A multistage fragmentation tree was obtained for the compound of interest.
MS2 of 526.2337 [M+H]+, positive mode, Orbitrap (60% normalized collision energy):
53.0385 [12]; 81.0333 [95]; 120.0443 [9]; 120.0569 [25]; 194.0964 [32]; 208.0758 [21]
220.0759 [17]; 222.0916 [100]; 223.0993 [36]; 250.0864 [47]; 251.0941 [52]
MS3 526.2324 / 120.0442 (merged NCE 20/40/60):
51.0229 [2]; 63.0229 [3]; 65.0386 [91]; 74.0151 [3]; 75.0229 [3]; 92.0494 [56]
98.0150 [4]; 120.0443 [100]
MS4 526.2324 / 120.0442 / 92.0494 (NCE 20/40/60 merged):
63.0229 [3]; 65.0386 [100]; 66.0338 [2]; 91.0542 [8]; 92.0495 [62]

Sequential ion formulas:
C31H32N3O5+, minus C24H26N2O4 gives C7H6NO+, minus CO gives C6H6N+
What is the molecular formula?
C31H31N3O5
Report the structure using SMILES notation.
c1(C)cc(NC(C)=O)cc(C)c1OCc1cc(C2Nc3ccccc3C(=O)N2Cc2ccco2)ccc1OC
